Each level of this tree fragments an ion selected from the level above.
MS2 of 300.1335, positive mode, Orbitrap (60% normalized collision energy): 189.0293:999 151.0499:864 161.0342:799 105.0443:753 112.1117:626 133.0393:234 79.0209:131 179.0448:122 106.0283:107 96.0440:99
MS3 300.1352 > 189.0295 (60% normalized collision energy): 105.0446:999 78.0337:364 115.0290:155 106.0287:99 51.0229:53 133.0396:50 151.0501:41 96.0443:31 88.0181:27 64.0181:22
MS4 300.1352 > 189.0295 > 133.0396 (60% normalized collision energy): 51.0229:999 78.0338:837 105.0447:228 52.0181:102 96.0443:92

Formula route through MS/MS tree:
C16H18N3O3+ -(C7H13N)-> C9H5N2O3+ -(C2O2)-> C7H5N2O+
{"adduct": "[M+H-H2O]+", "formula": "C16H19N3O4", "smiles": "CC(C)(O)C1CCCN1C(=O)c1ccc2[nH]c(=O)c(=O)[nH]c2c1"}
